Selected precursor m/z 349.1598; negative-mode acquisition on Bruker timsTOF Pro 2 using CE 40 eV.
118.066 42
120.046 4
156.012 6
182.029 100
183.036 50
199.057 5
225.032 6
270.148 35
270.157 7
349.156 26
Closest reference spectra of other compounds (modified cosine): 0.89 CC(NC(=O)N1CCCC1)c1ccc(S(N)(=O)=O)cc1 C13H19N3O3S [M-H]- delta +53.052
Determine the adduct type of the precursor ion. [M-H]-
Determine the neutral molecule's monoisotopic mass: 350.1664
Which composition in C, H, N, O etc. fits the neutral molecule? C18H26N2O3S
Give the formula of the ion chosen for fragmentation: C18H25N2O3S-
Proposed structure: CC(C)=CC1C(C(=O)NC(C)c2ccc(S(N)(=O)=O)cc2)C1(C)C
State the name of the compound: 2,2-dimethyl-3-(2-methylprop-1-en-1-yl)-N-[1-(4-sulfamoylphenyl)ethyl]cyclopropane-1-carboxamide
